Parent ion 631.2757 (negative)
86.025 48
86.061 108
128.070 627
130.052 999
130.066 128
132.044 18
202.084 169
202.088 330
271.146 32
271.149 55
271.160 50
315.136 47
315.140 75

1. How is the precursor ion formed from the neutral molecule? [2M-H]-
2. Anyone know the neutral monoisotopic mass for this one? 316.1423
3. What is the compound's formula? C17H20N2O4
4. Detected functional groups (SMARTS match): carboxylic acid; amide; benzene ring; indole; morpholine
5. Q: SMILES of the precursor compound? C1(C(=O)O)COCCN1C(=O)CCc1c[nH]c2c(C)cccc12
6. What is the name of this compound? 4-[3-(7-methyl-1H-indol-3-yl)propanoyl]morpholine-3-carboxylic acid
7. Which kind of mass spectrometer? Bruker timsTOF Pro 2
8. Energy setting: 60 eV
9. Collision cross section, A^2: 235.7
